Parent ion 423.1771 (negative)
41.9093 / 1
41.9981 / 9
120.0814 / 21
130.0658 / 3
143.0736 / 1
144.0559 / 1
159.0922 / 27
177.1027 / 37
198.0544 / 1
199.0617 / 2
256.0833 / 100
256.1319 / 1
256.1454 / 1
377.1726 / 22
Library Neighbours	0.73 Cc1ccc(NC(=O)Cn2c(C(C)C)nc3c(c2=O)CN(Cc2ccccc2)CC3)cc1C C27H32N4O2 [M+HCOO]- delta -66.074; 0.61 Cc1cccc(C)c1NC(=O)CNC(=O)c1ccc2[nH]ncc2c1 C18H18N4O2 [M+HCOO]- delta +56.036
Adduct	[M+HCOO]-
Neutral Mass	378.1804
Candidate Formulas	C10H28F2N8OS2 (-1.7 ppm), C20H22N6O2 (-4.0 ppm), C18H29F2O4P (+4.6 ppm), C17H31ClF4S (+4.7 ppm); 43 CHNOPSFCl formulas within 5 ppm
Formula	C20H22N6O2
Fragments	377.1726 C20H21N6O2-; 256.0833 C12H10N5O2-; 177.1027 C10H13N2O-; 159.0922 C10H11N2-; 120.0814 C8H10N-; 41.9981 CNO-
Diagnostic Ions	41.9981 = cyanate
Groups	amide; urea; benzene ring; pyridine; imidazole
Smiles	Cc1cccc(C)c1NC(=O)CNC(=O)NCc1ccnc(-n2ccnc2)c1
Instrument	Orbitrap ID-X
Collision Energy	merged NCE 15/20/60
